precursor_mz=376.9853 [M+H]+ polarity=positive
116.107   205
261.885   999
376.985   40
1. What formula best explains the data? C13H18Br2N2O
2. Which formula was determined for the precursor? C13H19Br2N2O+
3. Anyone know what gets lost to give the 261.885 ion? C6H13NO
4. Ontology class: Benzenoids > Benzene and substituted derivatives > Phenylmethylamines
5. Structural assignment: Nc1c(Br)cc(Br)cc1CNC1CCC(O)CC1
6. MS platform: Orbitrap ID-X
7. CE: NCE 20%
